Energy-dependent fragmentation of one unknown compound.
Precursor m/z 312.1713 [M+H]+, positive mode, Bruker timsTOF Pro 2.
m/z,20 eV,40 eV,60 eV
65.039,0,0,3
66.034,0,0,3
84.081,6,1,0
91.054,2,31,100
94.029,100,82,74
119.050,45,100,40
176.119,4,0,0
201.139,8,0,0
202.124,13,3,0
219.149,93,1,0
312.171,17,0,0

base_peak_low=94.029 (C5H4NO+); base_peak_high=91.054 (C7H7+)
1. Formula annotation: C18H21N3O2
2. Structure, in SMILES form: Cc1ccc(C(=O)N2CCC(NC(=O)c3cc[nH]c3)CC2)cc1
